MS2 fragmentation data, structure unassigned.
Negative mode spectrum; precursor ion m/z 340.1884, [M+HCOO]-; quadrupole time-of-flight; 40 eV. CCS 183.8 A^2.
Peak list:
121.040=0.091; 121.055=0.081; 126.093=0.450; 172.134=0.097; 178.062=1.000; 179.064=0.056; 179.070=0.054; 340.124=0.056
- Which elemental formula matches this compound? C15H25N3O3
- Predicted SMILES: CCOC1CC(O)(CNC(=O)Cc2cnn(C)c2)C1(C)C
